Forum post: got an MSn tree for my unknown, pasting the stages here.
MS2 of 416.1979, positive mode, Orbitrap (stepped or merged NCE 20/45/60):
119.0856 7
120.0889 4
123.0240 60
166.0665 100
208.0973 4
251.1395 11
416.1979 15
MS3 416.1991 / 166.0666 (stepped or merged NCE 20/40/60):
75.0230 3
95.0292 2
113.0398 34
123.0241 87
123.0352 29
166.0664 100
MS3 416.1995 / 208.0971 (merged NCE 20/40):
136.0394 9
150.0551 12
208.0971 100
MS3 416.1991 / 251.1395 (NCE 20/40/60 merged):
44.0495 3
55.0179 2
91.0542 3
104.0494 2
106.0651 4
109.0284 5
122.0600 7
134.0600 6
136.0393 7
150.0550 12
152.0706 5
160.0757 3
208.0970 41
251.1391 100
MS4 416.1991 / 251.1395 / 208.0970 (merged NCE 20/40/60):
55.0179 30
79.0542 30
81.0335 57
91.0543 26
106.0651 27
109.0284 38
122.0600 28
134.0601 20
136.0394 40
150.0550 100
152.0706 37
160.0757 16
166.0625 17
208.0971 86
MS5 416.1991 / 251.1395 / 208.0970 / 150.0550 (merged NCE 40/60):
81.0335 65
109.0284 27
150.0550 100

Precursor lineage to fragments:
C22H27FN3O4+, minus C13H18N2O3 gives C9H9FNO+
C22H27FN3O4+, minus C11H13FN2O gives C11H14NO3+
C22H27FN3O4+, minus C9H8FNO gives C13H19N2O3+, minus C2H5N gives C11H14NO3+, minus C3H6O gives C8H8NO2+
1. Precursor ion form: [M+H]+
2. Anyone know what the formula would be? C22H26FN3O4
3. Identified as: Flesinoxan
4. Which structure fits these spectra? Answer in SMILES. O=C(NCCN1CCN(c2cccc3c2OCC(CO)O3)CC1)c1ccc(F)cc1
